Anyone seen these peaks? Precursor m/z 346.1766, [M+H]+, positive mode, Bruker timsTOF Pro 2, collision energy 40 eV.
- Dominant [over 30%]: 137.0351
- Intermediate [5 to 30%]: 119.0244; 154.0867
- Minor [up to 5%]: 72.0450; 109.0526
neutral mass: 345.1689
formula: C18H23N3O4
fragments: 154.0867 C8H12NO2+; 137.0351 C6H5N2O2+; 119.0244 C6H3N2O+
name: 2-(furan-2-yl)-N-[6-(2-methylpropoxy)pyridin-3-yl]morpholine-4-carboxamide
smiles: CC(C)COc1ccc(NC(=O)N2CCOC(c3ccco3)C2)cn1
